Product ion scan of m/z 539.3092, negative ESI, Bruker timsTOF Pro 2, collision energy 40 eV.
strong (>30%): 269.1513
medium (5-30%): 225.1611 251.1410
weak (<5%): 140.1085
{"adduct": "[2M-H]-", "fragments": "269.1513 C13H21N2O4-, 251.1410 C13H19N2O3-, 225.1611 C12H21N2O2-", "formula": "C13H22N2O4", "rdbe": "4", "groups": "carboxylic acid; amide; lactam", "smiles": "CC(C)CC(CNC(=O)C1CCC(=O)N1)CC(=O)O"}
